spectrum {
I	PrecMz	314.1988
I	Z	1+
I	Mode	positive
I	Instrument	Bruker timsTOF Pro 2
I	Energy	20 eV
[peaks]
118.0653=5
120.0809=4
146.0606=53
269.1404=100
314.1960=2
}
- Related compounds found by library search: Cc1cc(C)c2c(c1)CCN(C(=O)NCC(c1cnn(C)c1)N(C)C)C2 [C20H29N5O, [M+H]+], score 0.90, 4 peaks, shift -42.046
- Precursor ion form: [M+H]+
- Formula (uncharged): C17H23N5O
- Structure, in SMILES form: CN(C)C(CNC(=O)N1Cc2ccccc2C1)c1cnn(C)c1
